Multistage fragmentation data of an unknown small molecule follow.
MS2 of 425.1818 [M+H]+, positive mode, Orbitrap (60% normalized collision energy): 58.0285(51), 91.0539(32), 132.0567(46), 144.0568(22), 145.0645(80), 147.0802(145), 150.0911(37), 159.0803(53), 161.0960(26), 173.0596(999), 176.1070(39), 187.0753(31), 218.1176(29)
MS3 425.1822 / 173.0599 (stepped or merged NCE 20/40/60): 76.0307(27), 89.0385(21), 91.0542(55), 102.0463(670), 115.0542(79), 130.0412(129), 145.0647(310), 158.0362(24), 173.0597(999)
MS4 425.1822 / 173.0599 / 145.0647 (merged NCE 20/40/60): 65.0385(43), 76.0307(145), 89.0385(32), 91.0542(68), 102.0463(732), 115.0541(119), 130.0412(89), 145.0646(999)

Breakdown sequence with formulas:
C22H25N4O5+, minus C11H16N4O3 gives C11H9O2+, minus CO gives C10H9O+
Question: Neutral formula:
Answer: C22H24N4O5
Question: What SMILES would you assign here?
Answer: C1(=O)CCC(C(=O)Nc2cccc(C(=O)NC(N)=O)c2)C(c2ccc(OC)cc2)N1C
